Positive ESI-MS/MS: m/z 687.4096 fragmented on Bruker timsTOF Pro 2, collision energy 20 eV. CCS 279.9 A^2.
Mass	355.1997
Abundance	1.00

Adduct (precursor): [2M+Na]+
From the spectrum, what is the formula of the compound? C19H28N2O3
Formula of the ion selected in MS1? C38H56N4NaO6+
